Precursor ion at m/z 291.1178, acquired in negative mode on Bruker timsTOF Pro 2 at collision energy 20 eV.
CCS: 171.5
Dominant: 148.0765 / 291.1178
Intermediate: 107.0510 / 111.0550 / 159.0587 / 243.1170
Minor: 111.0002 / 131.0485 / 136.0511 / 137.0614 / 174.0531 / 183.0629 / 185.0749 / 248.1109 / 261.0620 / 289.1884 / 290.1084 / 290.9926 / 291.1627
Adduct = [M-H]-
Formula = C15H20N2O2S
Smiles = CSC1(CNC(=O)NC2COc3ccccc3C2)CC1
